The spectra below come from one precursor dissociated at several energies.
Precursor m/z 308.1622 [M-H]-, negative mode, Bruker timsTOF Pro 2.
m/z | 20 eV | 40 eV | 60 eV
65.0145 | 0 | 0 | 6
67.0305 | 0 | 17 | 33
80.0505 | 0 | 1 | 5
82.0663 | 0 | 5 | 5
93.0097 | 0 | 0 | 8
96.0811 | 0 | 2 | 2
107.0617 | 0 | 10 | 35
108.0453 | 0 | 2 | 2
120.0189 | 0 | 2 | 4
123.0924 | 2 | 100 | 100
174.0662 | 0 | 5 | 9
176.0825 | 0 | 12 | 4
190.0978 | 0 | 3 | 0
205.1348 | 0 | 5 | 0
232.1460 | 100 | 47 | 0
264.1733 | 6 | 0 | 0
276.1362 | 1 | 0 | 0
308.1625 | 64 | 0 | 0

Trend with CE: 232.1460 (C13H18N3O-) dominant early, 123.0924 (C7H11N2-) dominant late.
{"fragments": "232.1460 C13H18N3O-, 176.0825 C9H10N3O-, 123.0924 C7H11N2-, 107.0617 C6H7N2-, 67.0305 C3H3N2-", "formula": "C15H23N3O4", "smiles": "COC1CC(CC(=O)O)N(C(=O)c2cnn(C(C)(C)C)c2)C1"}
